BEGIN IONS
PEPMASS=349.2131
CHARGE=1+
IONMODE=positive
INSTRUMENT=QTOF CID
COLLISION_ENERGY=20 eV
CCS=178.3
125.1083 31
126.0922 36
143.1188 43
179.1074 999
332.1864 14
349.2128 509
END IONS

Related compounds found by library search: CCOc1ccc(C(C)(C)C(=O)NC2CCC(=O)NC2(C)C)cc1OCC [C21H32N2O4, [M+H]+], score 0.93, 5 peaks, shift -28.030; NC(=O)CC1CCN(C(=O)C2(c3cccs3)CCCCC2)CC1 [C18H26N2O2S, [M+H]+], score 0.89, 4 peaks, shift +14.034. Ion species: [M+H]+. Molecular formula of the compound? C19H28N2O4. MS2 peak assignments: 179.1074 C11H15O2+, 143.1188 C7H15N2O+, 126.0922 C7H12NO+. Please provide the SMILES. COc1ccc(C(C)(C)C(=O)NC2CCC(=O)NC2(C)C)cc1OC.
